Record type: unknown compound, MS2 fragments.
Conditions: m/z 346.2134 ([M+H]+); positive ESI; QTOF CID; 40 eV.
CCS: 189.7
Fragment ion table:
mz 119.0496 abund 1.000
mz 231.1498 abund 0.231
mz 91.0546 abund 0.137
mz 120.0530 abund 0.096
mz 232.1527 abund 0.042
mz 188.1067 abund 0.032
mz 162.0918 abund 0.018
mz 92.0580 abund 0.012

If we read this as [M+H]+, the neutral should be 346.2134 - 1.0073 = 345.2061 Da.
10 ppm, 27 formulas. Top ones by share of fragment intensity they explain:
C19H27N3O3 +2.6 ppm, 97%
C17H24FN7 -4.6 ppm, 90%
C13H28N7O2P +5.5 ppm, 98%
C12H24FN9O2 +7.0 ppm, 98%
C16H29ClFN5 -9.9 ppm, 90%
Result: C19H27N3O3 (+2.6 ppm, RDBE 8). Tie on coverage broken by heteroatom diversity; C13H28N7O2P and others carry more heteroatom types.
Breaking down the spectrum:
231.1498 C14H19N2O+, loss of C5H9NO2
188.1067 C12H14NO+, loss of C7H14N2O2
119.0496 C8H7O+, loss of C11H21N3O2
91.0546 C7H7+, loss of C12H21N3O3
Fragmentation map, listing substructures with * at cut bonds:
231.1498 *C(C)N1CCN(C(=O)c2ccccc2C)CC1
188.1067 *CCN(CC*)C(=O)c1ccccc1C
119.0496 *C(=O)c1ccccc1C
91.0546 *c1ccccc1C
Taken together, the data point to Cc1ccccc1C(=O)N1CCN(C(C)C(=O)N2CCOCC2)CC1 (C19H27N3O3).
Spatial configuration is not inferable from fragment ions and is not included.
